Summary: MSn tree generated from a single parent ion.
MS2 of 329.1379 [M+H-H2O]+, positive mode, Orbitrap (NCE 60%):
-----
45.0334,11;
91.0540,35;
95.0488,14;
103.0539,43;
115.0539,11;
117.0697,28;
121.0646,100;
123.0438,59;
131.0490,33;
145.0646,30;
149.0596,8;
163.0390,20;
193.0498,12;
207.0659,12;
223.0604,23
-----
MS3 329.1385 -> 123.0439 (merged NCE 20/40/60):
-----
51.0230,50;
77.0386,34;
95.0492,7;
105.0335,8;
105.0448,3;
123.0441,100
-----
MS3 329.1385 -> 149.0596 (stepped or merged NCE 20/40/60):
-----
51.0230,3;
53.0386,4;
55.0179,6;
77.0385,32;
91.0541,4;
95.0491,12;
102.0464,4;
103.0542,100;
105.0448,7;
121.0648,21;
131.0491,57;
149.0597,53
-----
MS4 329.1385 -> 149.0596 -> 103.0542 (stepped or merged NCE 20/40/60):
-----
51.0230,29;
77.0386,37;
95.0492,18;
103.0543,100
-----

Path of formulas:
C19H21O5+ -(C12H14O3)-> C7H7O2+
C19H21O5+ -(C10H12O3)-> C9H9O2+ -(CH2O2)-> C8H7+
FORMULA: C19H22O6
SMILES: O=C(CCc1ccc(O)c(O)c1)CCC(O)Cc1ccc(O)c(O)c1
NAME: 1,7-bis(3,4-dihydroxyphenyl)-6-hydroxy-heptan-3-one
